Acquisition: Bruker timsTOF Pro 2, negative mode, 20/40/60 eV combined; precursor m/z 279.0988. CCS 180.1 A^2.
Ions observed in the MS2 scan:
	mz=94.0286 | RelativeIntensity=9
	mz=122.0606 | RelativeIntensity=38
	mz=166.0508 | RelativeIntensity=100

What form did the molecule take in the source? [M-H]-. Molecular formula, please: C13H16N2O5. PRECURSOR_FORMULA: C13H15N2O5-. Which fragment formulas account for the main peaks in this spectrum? 122.0606 C7H8NO-; 94.0286 C5H4NO-. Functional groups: carboxylic acid, amide, pyridine, morpholine. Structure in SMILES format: CCOc1ccc(C(=O)N2CCOCC2C(=O)O)cn1. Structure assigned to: 4-(6-ethoxypyridine-3-carbonyl)morpholine-3-carboxylic acid.
